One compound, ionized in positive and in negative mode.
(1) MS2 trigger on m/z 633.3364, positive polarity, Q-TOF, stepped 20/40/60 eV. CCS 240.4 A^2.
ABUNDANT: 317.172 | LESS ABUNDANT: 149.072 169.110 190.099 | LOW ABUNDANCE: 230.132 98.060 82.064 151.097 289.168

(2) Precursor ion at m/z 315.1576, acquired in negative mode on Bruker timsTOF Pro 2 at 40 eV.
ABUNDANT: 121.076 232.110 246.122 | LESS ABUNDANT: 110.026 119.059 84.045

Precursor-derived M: 316.1646 from 633.3364 as [2M+H]+, 316.1649 from 315.1576 as [M-H]-.
{"formula": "C15H20N6O2", "fragments": "from the [M-H]- precursor, 246.122 C13H16N3O2-, 232.110 C12H14N3O2-, 121.076 C7H9N2-, 110.026 C5H4NO2-, 84.045 C4H6NO-", "smiles": "C1N(C(=O)c2[nH]nc3c2CCCC3)CCC1(O)Cn1ccnn1"}
